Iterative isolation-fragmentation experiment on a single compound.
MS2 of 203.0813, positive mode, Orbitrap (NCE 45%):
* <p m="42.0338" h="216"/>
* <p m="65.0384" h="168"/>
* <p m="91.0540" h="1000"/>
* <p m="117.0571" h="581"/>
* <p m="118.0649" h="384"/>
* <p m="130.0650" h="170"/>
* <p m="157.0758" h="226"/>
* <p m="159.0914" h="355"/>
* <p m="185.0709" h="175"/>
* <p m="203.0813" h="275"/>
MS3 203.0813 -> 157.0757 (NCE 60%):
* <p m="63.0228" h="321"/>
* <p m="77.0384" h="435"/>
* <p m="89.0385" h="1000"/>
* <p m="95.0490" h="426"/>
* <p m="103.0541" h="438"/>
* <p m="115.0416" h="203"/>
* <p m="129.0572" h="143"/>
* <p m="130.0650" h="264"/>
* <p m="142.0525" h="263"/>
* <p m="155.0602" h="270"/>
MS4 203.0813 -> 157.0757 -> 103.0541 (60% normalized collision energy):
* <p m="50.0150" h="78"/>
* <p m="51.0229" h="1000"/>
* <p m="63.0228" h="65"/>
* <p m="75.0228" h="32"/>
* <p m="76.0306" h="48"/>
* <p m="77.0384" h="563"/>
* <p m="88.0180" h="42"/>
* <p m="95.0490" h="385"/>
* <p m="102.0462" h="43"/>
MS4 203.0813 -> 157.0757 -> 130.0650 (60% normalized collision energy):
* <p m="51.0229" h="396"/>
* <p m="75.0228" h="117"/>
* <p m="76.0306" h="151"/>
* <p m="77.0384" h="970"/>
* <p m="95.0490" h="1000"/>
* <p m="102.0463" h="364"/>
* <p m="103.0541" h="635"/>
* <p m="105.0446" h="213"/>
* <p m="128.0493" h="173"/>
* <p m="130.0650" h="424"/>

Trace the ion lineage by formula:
C11H11N2O2+ -(CH2O2)-> C10H9N2+ -(C2H2N2)-> C8H7+
C11H11N2O2+ -(CH2O2)-> C10H9N2+ -(CHN)-> C9H8N+
Selected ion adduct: [M+H]+. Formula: C11H10N2O2. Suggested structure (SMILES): Cc1ccn(-c2cccc(C(=O)O)c2)n1.
